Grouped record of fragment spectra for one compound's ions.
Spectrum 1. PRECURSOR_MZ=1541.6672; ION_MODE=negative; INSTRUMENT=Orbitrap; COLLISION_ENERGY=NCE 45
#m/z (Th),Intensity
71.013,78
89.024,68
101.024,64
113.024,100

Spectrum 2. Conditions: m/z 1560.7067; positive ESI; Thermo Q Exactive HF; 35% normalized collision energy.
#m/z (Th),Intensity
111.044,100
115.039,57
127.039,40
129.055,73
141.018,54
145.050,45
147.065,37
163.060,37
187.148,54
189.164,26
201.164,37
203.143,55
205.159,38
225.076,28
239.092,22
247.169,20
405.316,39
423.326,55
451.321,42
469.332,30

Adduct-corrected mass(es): 1542.6745 from 1541.6672 as [M-H]-, 1542.6729 from 1560.7067 as [M+NH4]+.
Assigned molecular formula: C70H110O37
Which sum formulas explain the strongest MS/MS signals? from the [M-H]- precursor, 113.024 C5H5O3-; 101.024 C4H5O3-; 89.024 C3H5O3-; 71.013 C3H3O2-
Inferred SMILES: CC1OC(OC2C(C)OC(OC(=O)C34CCC(C)(C)CC3C3=CCC5C6(C)CCC(OC7OC(C(=O)O)C(O)C(OC8OCC(O)C(O)C8O)C7OC7OC(CO)C(O)C(O)C7O)C(C)(C=O)C6CCC5(C)C3(C)CC4O)C(OC3OC(CO)C(O)C(O)C3O)C2O)C(O)C(O)C1OC1OCC(O)C(O)C1O
